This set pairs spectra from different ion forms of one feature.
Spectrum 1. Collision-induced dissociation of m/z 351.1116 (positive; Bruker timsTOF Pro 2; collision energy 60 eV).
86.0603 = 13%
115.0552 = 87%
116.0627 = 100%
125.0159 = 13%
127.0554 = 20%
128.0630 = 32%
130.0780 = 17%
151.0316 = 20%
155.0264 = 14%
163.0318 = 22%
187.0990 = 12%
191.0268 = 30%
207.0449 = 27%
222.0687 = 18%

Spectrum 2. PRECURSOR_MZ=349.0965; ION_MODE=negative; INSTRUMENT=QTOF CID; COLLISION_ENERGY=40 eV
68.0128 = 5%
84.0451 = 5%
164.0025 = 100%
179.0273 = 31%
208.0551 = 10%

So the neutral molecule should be 350.1043 from 351.1116 as [M+H]+; 350.1038 from 349.0965 as [M-H]-.
1. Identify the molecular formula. C17H19ClN2O4
2. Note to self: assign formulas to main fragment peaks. from the [M+H]+ precursor, 191.0268 C11H8ClO+; 163.0318 C10H8Cl+; 151.0316 C9H8Cl+; 116.0627 C9H8+; 115.0552 C9H7+
3. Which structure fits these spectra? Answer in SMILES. O=C(CC(C)(C(=O)O)c1ccc(Cl)cc1)N(C)c1c(C)noc1C
